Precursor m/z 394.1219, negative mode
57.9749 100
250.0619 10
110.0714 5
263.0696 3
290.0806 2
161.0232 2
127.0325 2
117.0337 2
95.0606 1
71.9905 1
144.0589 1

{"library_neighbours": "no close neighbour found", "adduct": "[M-H]-", "neutral_mass": "395.1304", "formula": "C21H21N3O3S", "precursor_ion": "C21H20N3O3S-", "fragments": "263.0696 C17H11O3-, 57.9749 CNS-", "smiles": "CCC(CC(c1ccccc1)c1c(O)c2ccccc2oc1=O)=NNC(N)=S", "instrument": "Orbitrap ID-X", "collision_energy": "60% (normalized)"}
